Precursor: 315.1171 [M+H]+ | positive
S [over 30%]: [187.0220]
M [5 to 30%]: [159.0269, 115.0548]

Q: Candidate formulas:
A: C10H18N8S2 (+0.8 ppm), C17H15F5 (+1.4 ppm), C17H18N2O2S (+2.9 ppm), C13H18N2O7 (-5.0 ppm), C12H19ClN6S (+5.7 ppm); 52 CHNOPSFCl formulas within 10 ppm
Q: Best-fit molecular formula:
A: C17H18N2O2S
Q: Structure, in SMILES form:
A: CN1CCCC(NC(=O)c2cscc2-c2ccccc2)C1=O
Q: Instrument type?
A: Bruker timsTOF Pro 2
Q: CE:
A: 40 eV
Q: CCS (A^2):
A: 167.6
